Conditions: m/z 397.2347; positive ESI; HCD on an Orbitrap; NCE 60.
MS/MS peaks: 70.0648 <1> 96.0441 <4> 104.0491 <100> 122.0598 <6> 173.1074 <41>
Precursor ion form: [M+H]+. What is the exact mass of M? 396.2274. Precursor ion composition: C21H29N6O2+. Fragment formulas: 173.1074 C11H13N2+. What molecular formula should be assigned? C21H28N6O2. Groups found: secondary amine; aniline nitrogen; pyridine; pyrrolidine; imidazole; pyrimidine. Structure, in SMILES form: CC(C)c1nc(CNC2CCN(c3cc(=O)n(C)c(=O)n3C)C2)c2ccccn12.
